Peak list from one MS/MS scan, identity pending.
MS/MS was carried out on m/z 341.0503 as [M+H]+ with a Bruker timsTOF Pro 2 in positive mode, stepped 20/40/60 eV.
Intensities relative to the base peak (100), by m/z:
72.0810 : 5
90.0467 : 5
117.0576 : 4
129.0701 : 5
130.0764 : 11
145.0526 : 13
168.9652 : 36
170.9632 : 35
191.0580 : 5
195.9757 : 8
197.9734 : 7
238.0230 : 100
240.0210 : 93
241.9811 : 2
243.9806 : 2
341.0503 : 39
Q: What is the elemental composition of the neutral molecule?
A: C14H17BrN2O3
Q: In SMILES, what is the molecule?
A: C(NC(=O)C(c1cccc(Br)c1)N1CCCC1)C(=O)O
Q: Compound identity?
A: 2-[2-(3-bromophenyl)-2-(pyrrolidin-1-yl)acetamido]acetic acid
